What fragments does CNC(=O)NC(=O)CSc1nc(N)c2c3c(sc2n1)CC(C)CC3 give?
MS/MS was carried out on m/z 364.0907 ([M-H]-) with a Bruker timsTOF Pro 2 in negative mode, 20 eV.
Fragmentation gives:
<pre>
216.061	67 [C11H10N3S-]
233.087	187
264.064	35 [C12H14N3S2-]
290.043	230 [C13H12N3OS2-]
307.070	1000 [C13H15N4OS2-]
364.092	119 [C15H18N5O2S2-]
</pre>
